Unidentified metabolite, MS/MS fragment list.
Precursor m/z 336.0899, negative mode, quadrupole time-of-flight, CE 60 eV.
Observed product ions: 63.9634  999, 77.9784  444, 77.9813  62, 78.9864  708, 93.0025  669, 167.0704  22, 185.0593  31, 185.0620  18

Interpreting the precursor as [M-H]- gives M = 336.0899 + 1.0073, i.e. 337.0972 Da.
Formula: C14H18F3NO3S, +3.6 ppm, RDBE 5 (one of 72 candidates at 10 ppm).
MS2 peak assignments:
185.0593 C10H8F3-, loss of C4H9NO3S
93.0025 C2H5O2S-, loss of C12H12F3NO
78.9864 CH3O2S-, loss of C13H14F3NO
77.9784 CH2O2S-, loss of C13H15F3NO
63.9634 O2S-, loss of C14H17F3NO
Q: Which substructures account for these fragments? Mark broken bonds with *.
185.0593 *C(C)(C)c1cccc(C(F)(F)F)c1
93.0025 *CS(C)(=O)=O
78.9864 *S(C)(=O)=O
77.9784 *S(C)(=O)=O
So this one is N-(2-methanesulfonylethyl)-2-methyl-2-[3-(trifluoromethyl)phenyl]propanamide, C14H18F3NO3S, with SMILES c1(C(C)(C)C(=O)NCCS(C)(=O)=O)cccc(C(F)(F)F)c1.
